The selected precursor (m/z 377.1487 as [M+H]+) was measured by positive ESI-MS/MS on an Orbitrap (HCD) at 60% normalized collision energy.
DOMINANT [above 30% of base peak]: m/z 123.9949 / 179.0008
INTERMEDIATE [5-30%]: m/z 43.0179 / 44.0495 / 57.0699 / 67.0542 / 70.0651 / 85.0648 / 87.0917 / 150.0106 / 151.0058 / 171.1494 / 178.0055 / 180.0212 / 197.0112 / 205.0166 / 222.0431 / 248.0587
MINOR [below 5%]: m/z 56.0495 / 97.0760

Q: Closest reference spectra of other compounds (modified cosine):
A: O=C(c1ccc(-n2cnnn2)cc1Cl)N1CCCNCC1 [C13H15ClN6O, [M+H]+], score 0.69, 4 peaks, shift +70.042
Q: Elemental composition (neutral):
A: C17H21ClN6O2
Q: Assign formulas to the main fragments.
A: 180.0212 C9H7ClNO+, 123.9949 C6H3ClN+, 85.0648 C5H9O+, 67.0542 C5H7+, 43.0179 C2H3O+
Q: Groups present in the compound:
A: amide, tertiary amine, benzene ring, piperazine, aryl chloride
Q: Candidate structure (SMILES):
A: O=C(c1cc(Cl)ccc1-n1cnnn1)N1CCN(CC2CCCO2)CC1
